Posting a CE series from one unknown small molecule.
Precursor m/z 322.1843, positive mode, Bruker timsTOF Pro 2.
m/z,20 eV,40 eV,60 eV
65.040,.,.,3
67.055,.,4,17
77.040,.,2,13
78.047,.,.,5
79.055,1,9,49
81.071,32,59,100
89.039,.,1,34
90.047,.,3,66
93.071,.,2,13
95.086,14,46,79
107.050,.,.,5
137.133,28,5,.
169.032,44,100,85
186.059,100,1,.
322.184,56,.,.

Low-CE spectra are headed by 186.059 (C8H12NO2S+); high-CE spectra are headed by 81.071 (C6H9+).
Name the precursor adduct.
[M+H]+
Assign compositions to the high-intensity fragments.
186.059 C8H12NO2S+; 169.032 C8H9O2S+; 137.133 C10H17+; 95.086 C7H11+; 93.071 C7H9+; 90.047 C7H6+; 89.039 C7H5+; 81.071 C6H9+
Formula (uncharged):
C18H27NO2S
Please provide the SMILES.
N(Cc1cccc(S(C)(=O)=O)c1)C1CCCC12CCCCC2
